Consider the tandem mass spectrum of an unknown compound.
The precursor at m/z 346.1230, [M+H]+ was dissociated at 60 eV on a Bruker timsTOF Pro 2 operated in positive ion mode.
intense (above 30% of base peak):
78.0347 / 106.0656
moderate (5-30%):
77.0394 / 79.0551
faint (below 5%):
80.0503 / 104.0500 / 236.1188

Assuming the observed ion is [M+H]+, M is 346.1230 - 1.0073 = 345.1157 Da.
72 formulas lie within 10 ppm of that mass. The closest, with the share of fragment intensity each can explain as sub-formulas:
C25H15NO +1.0 ppm, 100%
C17H19N3O3S +2.9 ppm, 100%
C20H15F4N +4.8 ppm, 100%
C18H12FN7 +5.5 ppm, 100%
Tie-break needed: C17H19N3O3S = C25H15NO on fragment coverage. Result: C17H19N3O3S (+2.9 ppm, RDBE 10).
Explained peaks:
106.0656 C7H8N+, loss of C10H12N2O3S
80.0503 C5H6N+, loss of C12H14N2O3S
79.0551 C6H7+, loss of C11H13N3O3S
78.0347 C5H4N+, loss of C12H16N2O3S
77.0394 C6H5+, loss of C11H15N3O3S; phenyl
Which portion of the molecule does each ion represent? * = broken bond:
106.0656 *c1ncccc1CC
80.0503 *c1cccnc1*
79.0551 *c1cccc(*)c1
78.0347 *c1cccnc1*
Structure: CCc1cccnc1C(=O)Nc1cccc(N2CCCS2(=O)=O)c1 (C17H19N3O3S).
Isomers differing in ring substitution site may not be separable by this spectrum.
